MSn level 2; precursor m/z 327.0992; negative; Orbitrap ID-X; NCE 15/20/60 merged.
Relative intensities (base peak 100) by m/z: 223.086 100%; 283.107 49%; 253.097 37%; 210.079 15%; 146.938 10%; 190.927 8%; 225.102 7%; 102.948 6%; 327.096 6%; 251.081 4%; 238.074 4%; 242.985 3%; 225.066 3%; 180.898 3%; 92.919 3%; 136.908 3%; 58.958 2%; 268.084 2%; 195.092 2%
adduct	[M-H]-
formula	C17H16N2O5
smiles	COc1cc2nc(O)c3c(C)nc(C)c(C(=O)O)c3c2cc1OC
